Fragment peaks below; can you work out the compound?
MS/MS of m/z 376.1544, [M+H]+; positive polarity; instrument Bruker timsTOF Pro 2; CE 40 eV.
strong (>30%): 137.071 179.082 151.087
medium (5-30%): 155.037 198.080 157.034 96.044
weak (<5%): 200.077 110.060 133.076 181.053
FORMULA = C18H22ClN5O2
SMILES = Cc1nc(C)c(CCC(=O)N2CCN(c3ccc(Cl)cn3)CC2)c(=O)[nH]1
NAME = 5-{3-[4-(5-chloropyridin-2-yl)piperazin-1-yl]-3-oxopropyl}-2,6-dimethyl-3,4-dihydropyrimidin-4-one
